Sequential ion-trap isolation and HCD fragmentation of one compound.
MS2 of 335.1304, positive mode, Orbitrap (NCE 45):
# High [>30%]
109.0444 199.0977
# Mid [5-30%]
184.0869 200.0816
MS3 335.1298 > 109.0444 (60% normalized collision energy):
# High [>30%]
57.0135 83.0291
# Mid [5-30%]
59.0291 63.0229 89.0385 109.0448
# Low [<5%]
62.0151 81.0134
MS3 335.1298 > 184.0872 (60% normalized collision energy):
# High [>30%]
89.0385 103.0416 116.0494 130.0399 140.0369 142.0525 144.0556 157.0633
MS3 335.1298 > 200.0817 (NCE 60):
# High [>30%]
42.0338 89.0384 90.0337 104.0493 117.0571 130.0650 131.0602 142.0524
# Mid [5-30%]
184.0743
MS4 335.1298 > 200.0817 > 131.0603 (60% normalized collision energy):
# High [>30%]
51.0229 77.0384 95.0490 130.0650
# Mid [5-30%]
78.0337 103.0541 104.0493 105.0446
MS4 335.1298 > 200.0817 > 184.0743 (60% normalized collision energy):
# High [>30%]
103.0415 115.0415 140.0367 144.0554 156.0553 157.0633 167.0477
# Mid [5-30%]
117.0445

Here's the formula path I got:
C19H16FN4O+ -(C12H10N4O)-> C7H6F+
What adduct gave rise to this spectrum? [M+H]+
Based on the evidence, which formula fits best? C19H15FN4O
Output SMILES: Cn1nccc1-c1cccc(-c2noc(Cc3ccccc3F)n2)c1
Compound: 5-[(2-FLUOROPHENYL)METHYL]-3-[3-(1-METHYL-1H-PYRAZOL-5-YL)PHENYL]-1,2,4-OXADIAZOLE
